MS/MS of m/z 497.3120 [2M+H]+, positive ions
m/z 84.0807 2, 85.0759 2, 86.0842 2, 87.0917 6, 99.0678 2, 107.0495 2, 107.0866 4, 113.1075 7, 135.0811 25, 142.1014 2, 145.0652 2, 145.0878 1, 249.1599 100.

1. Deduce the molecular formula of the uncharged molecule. C14H20N2O2
2. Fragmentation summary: 249.1599 C14H21N2O2+, 135.0811 C9H11O+, 113.1075 C6H13N2+, 107.0866 C8H11+, 87.0917 C4H11N2+
3. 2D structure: Cc1ccccc1OC(C)C(=O)N1CCNCC1
4. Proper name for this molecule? 2-(2-methylphenoxy)-1-(piperazin-1-yl)propan-1-one
5. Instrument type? Bruker timsTOF Pro 2
6. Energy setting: stepped 20/40/60 eV
7. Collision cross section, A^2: 220.8
